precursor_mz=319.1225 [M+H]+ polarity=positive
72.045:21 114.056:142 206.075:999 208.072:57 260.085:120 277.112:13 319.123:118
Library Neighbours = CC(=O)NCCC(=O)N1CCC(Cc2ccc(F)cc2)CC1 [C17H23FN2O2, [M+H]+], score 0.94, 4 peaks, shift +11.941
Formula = C15H18N4O2S
Fragments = 260.085 C13H14N3OS+, 206.075 C10H12N3S+, 114.056 C5H8NO2+
Smiles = c1(Cc2nnc(NC(=O)CCNC(C)=O)s2)ccc(C)cc1
Instrument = Bruker timsTOF Pro 2
Collision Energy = 20 eV
Ccs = 177.0
